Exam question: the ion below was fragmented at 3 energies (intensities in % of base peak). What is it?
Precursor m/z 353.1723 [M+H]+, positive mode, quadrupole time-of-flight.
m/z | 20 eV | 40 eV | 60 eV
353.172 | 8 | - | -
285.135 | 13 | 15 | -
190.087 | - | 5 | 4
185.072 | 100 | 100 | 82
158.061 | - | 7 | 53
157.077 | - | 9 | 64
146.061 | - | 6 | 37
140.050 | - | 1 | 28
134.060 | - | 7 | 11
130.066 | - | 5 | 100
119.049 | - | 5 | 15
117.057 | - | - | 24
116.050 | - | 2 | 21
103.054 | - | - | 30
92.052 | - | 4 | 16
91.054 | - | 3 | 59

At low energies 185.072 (C11H9N2O+) dominates the spectrum; 130.066 (C9H8N+) does so at high energies.
1. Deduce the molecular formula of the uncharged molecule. C18H20N6O2
2. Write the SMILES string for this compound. COC1CN(C(=O)c2ccccc2Cn2cccn2)CC1c1c[nH]nn1
